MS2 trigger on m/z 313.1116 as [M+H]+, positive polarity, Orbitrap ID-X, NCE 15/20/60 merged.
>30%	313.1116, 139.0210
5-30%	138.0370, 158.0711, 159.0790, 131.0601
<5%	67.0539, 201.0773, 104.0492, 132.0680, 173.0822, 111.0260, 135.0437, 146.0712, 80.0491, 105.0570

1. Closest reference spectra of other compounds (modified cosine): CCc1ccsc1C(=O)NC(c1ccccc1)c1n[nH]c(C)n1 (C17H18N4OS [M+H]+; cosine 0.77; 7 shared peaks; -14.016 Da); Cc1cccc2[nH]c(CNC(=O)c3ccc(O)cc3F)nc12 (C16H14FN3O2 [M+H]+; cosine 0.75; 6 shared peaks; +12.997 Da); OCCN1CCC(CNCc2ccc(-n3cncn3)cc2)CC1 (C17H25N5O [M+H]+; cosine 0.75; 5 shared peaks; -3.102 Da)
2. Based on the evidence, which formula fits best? C16H16N4OS
3. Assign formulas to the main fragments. 158.0711 C9H8N3+; 139.0210 C7H7OS+; 138.0370 C7H8NS+
4. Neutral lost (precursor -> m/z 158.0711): C7H9NOS
5. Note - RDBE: 11
6. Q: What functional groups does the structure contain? amide; pyridine; thiophene; imidazole
7. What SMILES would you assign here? Cc1cc(C(=O)NCc2ccc(-n3ccnc3)nc2)sc1C
